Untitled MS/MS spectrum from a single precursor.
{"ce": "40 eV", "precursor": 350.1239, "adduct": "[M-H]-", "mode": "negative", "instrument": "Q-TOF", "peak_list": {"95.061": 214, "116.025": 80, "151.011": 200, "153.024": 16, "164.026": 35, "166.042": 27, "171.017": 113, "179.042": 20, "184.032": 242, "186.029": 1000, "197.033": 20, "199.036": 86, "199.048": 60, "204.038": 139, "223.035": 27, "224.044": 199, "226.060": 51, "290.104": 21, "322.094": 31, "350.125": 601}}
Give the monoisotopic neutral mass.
351.1307
Fragment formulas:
224.044 C10H5F3N3-; 204.038 C10H4F2N3-; 186.029 C7H3F3N3-; 151.011 C7HF2N2-; 95.061 C5H7N2-
Give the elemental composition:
C16H16F3N5O
IHD?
10
What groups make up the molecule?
aniline nitrogen; nitrile; pyridine; pyrazole; trifluoromethyl
Putative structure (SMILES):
Cc1nn(C)cc1C1OCCC1Nc1nc(C(F)(F)F)ccc1C#N
